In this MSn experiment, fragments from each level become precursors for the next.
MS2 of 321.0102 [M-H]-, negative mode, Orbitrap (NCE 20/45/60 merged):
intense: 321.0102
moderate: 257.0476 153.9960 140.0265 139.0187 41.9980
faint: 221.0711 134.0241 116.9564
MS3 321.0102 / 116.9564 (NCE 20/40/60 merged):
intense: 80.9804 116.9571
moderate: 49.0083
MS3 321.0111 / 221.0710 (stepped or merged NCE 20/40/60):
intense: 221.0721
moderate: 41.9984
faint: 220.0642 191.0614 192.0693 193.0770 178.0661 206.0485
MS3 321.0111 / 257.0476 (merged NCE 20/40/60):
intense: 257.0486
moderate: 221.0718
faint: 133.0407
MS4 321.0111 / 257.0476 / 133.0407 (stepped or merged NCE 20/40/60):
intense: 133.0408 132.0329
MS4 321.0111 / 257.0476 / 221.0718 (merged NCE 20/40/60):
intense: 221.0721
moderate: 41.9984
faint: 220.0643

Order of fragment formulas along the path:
C14H10ClN2O3S-, minus ClHO2S gives C14H9N2O-
C14H10ClN2O3S-, minus O2S gives C14H10ClN2O-, minus C7H5Cl gives C7H5N2O-
C14H10ClN2O3S-, minus O2S gives C14H10ClN2O-, minus ClH gives C14H9N2O-
FORMULA: C14H11ClN2O3S
SMILES: Cc1ccc(N2C(=O)Nc3ccccc3S2(=O)=O)cc1Cl
